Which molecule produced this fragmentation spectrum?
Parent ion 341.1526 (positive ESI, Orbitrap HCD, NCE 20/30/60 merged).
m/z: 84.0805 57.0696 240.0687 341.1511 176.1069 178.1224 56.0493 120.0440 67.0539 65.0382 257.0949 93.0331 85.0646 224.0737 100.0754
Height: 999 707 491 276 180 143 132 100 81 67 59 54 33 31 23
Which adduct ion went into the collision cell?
[M+H]+
Neutral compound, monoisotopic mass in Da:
340.1457
Precursor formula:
C16H25N2O4S+
Which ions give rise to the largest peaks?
240.0687 C11H14NO3S+, 178.1224 C11H16NO+, 176.1069 C11H14NO+, 84.0805 C5H10N+, 57.0696 C4H9+
Which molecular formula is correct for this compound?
C16H24N2O4S
Functional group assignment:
amide; sulfonamide; benzene ring
Report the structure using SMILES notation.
CC(C)(C)C(=O)Nc1ccc(S(=O)(=O)NCC2CCCO2)cc1
